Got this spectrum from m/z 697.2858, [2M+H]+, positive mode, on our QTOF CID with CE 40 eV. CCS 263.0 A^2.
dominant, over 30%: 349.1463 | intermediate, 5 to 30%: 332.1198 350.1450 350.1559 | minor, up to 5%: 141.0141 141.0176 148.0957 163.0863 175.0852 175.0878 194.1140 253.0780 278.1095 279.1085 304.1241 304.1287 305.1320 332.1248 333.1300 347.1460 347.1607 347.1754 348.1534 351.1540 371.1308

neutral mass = 348.1398
formula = C17H18F2N4O2
rdbe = 10
smiles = O=C(c1c(F)cccc1F)N1CC(C(N)=O)C(c2cnn(C)c2C)C1
